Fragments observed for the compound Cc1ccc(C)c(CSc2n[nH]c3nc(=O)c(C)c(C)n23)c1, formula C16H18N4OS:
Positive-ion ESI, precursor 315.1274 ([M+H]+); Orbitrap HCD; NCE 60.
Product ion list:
strong (30-100%): m/z 119.0851
medium (5-30%): m/z 139.0737 91.0538
weak (0-5%): m/z 117.0695 105.0695
